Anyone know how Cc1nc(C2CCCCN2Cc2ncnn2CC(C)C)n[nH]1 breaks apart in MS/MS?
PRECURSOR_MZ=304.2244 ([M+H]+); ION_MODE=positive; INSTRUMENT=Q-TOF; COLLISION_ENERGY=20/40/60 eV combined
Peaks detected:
STRONG, over 30%	179.131 [C9H15N4+]
MEDIUM, 5 to 30%	136.088 [C7H10N3+] 150.104 [C8H12N3+] 221.177 [C12H21N4+] 304.225 [C15H26N7+]
WEAK, up to 5%	96.081 [C6H10N+] 148.088 [C8H10N3+] 162.104 [C9H12N3+]
CCS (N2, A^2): 173.5
